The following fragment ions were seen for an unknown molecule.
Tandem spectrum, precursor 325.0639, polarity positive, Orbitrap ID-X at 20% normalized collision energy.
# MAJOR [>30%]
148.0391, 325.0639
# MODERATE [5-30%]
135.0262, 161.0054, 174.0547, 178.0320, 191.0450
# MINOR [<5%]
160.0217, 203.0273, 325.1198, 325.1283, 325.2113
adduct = [M+H]+
formula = C17H12N2O3S
smiles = O1COc2ccc(C=NNC(=O)c3csc4ccccc34)cc21
